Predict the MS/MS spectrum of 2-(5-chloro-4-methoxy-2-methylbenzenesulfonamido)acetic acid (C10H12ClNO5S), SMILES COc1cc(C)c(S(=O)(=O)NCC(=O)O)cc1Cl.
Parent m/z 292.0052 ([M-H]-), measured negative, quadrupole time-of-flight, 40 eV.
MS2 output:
ABUNDANT	125.0162 155.0183
LESS ABUNDANT	233.9999
LOW ABUNDANCE	140.0026 153.0109 155.9973
